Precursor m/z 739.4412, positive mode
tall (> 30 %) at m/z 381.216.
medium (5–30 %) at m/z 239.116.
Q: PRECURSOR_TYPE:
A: [2M+Na]+
Q: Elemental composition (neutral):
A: C21H30N2O3
Q: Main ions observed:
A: 381.216 C21H30N2NaO3+, 239.116 C13H16N2NaO+
Q: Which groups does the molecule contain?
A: amide; alcohol; benzene ring; piperidine
Q: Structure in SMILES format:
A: Cc1cccc2nc(C3CCN(C(=O)CC(O)CC(C)(C)C)CC3)oc12
Q: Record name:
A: 3-hydroxy-5,5-dimethyl-1-[4-(7-methyl-1,3-benzoxazol-2-yl)piperidin-1-yl]hexan-1-one
Q: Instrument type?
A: Bruker timsTOF Pro 2
Q: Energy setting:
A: 60 eV
Q: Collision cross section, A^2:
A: 273.4
